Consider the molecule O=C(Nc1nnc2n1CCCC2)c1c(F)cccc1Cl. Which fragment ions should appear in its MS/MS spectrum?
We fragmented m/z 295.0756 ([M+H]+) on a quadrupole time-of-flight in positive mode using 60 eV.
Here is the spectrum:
128.991 | 100 <C6H3ClF+>
156.986 | 78 <C7H3ClFO+>
108.984 | 30 <C6H2Cl+>
74.015 | 7
93.014 | 5 <C6H2F+>
94.022 | 3 <C6H3F+>
CCS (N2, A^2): 162.9
